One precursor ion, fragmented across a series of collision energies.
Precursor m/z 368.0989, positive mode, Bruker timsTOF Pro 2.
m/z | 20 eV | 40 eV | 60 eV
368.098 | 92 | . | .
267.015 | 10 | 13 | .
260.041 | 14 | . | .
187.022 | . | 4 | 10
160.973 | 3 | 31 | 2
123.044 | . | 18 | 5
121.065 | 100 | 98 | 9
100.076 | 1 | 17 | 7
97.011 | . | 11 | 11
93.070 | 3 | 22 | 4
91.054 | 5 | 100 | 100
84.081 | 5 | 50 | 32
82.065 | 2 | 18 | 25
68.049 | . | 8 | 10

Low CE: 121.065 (C8H9O+) most intense. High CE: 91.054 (C7H7+) most intense.
- What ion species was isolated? [M+H]+
- Write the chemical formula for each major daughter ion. 260.041 C10H14NO3S2+; 160.973 C5H5O2S2+; 123.044 C7H7O2+; 121.065 C8H9O+; 100.076 C5H10NO+; 93.070 C7H9+; 91.054 C7H7+; 84.081 C5H10N+
- Proposed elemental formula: C17H21NO4S2
- Structure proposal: COc1ccccc1COC1CCN(S(=O)(=O)c2ccsc2)CC1
